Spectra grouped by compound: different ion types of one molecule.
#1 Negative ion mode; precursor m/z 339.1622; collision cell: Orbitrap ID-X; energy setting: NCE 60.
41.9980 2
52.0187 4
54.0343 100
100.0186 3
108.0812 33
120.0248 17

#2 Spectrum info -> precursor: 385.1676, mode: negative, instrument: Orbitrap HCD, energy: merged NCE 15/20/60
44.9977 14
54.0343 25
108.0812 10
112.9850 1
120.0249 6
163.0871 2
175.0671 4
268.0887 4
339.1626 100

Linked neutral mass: 340.1695 from 339.1622 as [M-H]-, 340.1694 from 385.1676 as [M+HCOO]-
Give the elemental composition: C19H21FN4O. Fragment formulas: from the [M+HCOO]- precursor, 339.1626 C19H20FN4O-; 268.0887 C15H11FN3O-; 175.0671 C10H8FN2-; 108.0812 C7H10N-; 54.0343 C3H4N-. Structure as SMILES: Cn1nc(-c2ccc(F)cc2)cc1C(=O)NCC#CCN1CCCC1.
